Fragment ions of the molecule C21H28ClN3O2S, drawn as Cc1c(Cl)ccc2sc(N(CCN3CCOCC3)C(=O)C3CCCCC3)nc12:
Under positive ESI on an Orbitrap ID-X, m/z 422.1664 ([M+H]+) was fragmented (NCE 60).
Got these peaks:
weak (below 5%): 70.065 198.014 224.987 264.061
medium (5-30%): 183.998 335.098
strong (above 30% of base peak): 55.054 83.085 114.091 225.025
